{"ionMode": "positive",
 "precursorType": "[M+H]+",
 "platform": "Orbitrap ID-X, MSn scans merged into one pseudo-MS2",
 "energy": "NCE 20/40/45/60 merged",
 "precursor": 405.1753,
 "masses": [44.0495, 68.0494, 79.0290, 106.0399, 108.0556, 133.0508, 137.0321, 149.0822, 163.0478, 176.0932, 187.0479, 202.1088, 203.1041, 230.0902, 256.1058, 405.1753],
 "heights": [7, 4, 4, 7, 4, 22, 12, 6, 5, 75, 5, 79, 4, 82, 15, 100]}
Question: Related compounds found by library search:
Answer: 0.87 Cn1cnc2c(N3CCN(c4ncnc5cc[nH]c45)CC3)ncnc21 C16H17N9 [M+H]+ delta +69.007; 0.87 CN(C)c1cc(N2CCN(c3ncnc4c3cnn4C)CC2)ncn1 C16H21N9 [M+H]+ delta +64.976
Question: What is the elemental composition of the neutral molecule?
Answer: C18H19F3N8
Question: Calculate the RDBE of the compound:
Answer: 12
Question: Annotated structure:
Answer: Cn1cnc2c(N3CCN(c4cc(C(F)(F)F)nc(C5CC5)n4)CC3)ncnc21
